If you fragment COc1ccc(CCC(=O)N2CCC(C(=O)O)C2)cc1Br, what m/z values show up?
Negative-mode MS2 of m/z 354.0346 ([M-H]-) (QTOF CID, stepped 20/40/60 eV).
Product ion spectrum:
78.9183, 496
114.0554, 572
161.0485, 22
176.0715, 85
354.0342, 999
CCS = 181.5
